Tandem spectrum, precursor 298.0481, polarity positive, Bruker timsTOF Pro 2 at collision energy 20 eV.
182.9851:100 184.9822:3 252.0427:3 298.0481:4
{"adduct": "[M+H]+", "neutral_mass": "297.0404", "candidate_formulas": "C9H8ClF4N5 (+1.3 ppm), C13H12ClNO5 (+1.4 ppm), C9H5F2N7O3 (-4.6 ppm), C9H16NO6PS (-9.3 ppm); 58 CHNOPSFCl formulas within 10 ppm", "formula": "C13H12ClNO5", "precursor_ion": "C13H13ClNO5+", "fragments": "182.9851 C8H4ClO3+", "rdbe": "8", "smiles": "O=C(O)C1CCCN1C(=O)c1cc(Cl)c2c(c1)OCO2"}
